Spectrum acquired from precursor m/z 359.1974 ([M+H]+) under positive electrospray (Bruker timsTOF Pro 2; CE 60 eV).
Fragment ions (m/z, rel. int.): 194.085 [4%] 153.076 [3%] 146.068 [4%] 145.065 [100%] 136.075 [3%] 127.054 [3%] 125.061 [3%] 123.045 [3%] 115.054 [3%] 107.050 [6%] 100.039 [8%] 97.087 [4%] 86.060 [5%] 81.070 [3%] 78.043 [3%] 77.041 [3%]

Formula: C20H26N2O4
Smiles: Cc1oc2ccccc2c1CNC(=O)N1CCOC2(CCOCC2)CC1
